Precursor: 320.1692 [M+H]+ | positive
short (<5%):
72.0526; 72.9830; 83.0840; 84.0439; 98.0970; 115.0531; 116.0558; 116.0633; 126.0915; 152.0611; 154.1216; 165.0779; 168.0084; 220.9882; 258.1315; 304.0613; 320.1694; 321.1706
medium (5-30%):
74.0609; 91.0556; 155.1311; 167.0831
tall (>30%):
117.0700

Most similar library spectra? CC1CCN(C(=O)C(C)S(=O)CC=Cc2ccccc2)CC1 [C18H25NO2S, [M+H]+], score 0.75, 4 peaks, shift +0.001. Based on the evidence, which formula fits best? C18H25NO2S. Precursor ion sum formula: C18H26NO2S+. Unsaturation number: 7. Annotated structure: CC(C(=O)NC1CCCCC1)S(=O)CC=Cc1ccccc1. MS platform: Bruker timsTOF Pro 2. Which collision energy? 20/40/60 eV combined. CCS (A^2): 176.7.
